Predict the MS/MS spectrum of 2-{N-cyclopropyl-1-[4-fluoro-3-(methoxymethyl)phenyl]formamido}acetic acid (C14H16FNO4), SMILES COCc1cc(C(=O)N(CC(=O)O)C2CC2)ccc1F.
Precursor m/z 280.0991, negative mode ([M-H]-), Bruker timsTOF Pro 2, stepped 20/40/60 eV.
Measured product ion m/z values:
Mass  abundance
204.0831  1.000
236.1097  0.589
280.0997  0.483
139.0568  0.373
181.0674  0.185
107.0300  0.156
176.0517  0.119
164.0512  0.117
175.0437  0.116
121.0457  0.075
96.0457  0.075
196.0771  0.065
189.0591  0.064
234.0950  0.062
163.0433  0.061
87.0243  0.050
Collision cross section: 162.7
